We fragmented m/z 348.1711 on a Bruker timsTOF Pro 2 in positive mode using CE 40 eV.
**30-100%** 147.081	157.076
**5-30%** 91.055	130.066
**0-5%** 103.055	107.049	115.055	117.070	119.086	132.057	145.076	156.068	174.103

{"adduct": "[M+H]+", "formula": "C21H21N3O2", "smiles": "COc1ccc2c(c1)C(C(=O)NCc1nccn1-c1ccccc1)CC2"}
